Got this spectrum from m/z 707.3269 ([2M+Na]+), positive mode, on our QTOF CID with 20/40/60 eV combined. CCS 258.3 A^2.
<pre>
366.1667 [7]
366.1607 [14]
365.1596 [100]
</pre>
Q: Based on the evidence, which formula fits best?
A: C18H22N4O3
